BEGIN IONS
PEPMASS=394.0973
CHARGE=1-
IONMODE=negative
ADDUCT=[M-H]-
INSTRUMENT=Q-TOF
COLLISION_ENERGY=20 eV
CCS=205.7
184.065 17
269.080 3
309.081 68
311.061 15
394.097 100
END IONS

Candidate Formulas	C13H20Cl2FN7O2 (+1.6 ppm), C21H18ClN3O3 (+2.3 ppm), C19H17F4N3S (-8.5 ppm), C16H14N9O2P (+9.5 ppm); 162 CHNOPSFCl formulas within 10 ppm
Formula	C21H18ClN3O3
Fragments	311.061 C17H12ClN2O2-
Smiles	Cc1cc(C(=O)Nc2ccc3c(c2)CCC(=O)N3Cc2ccc(Cl)cc2)on1
